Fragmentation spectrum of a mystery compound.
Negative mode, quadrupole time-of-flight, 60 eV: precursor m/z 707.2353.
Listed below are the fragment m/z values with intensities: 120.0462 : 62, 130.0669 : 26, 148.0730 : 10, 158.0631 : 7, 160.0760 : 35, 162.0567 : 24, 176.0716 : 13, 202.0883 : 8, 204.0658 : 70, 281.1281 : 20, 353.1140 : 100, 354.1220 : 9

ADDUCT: [2M-H]-
FORMULA: C19H18N2O5
SMILES: C(=O)(O)c1cccc(CNC(=O)CN2C(=O)C(C)Oc3ccccc32)c1
